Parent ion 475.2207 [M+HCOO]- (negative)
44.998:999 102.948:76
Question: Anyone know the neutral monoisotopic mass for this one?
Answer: 430.2216
Question: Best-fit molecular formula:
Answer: C22H30N4O5
Question: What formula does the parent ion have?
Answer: C23H31N4O7-
Question: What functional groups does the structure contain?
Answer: amide, methoxy, benzene ring, piperidine
Question: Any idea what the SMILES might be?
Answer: CCOc1ccc(-c2noc(N3CCC(C(=O)NCC4CCCO4)CC3)n2)cc1OC
Question: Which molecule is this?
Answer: 1-[3-(4-ETHOXY-3-METHOXYPHENYL)-1,2,4-OXADIAZOL-5-YL]-N-[(OXOLAN-2-YL)METHYL]PIPERIDINE-4-CARBOXAMIDE
Question: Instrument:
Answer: Orbitrap ID-X
Question: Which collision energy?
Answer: stepped or merged NCE 15/20/60
